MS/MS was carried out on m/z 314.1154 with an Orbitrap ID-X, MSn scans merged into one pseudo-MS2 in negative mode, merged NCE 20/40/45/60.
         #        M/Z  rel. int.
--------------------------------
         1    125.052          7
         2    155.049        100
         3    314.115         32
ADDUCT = [M-H]-
CANDIDATE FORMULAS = C16H23ClFNS (+1.0 ppm), C9H14F5N7 (-1.3 ppm), C17H13N7 (-1.8 ppm), C15H22ClNO4 (-3.4 ppm); 20 CHNOPSFCl formulas within 5 ppm
FORMULA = C17H13N7
SMILES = c12nccc(-c3ccnn3C)n1nc(-c1c[nH]c3ccccc13)n2
